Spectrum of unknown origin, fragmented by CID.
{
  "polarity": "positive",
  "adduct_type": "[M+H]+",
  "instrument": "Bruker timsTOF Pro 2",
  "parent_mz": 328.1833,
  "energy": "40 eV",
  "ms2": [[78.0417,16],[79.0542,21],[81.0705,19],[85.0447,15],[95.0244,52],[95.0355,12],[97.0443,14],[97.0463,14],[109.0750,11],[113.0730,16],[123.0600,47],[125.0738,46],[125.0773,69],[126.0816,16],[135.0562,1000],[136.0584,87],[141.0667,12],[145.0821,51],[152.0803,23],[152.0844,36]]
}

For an [M+H]+ ion, the uncharged species has mass 328.1833 - 1.0073 = 327.1760 Da.
Mass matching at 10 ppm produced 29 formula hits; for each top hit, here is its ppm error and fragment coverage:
C16H23F2N3O2 +0.6 ppm, 98%
C9H23F2N9S -1.5 ppm, 90%
C11H21N9O3 -2.2 ppm, 89%
C14H28F2NO3P -4.5 ppm, 89%
C16H26FN3OS -6.2 ppm, 93%
The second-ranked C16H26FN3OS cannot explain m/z 145.0821, whereas C16H23F2N3O2 assigns it as C8H11F2+.
Chosen: C16H23F2N3O2. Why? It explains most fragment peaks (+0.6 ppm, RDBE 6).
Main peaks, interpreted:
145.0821 C8H11F2+, loss of C8H13N3O2
123.0600 C8H8F+, loss of C8H16FN3O2
95.0244 C4H3N2O+, loss of C12H21F2NO
Fragment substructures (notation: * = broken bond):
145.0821 *CC1(*)CCC(C(F)F)CC1
95.0244 *C(=O)c1cnn(*)c1
The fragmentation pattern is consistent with COC1(CNC(=O)c2cnn(C3CC3)c2)CCC(C(F)F)CC1, formula C16H23F2N3O2.
